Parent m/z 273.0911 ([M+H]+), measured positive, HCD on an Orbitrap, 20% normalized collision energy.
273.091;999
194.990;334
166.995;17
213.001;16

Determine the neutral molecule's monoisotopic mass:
272.0837
Formula:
C19H12O2
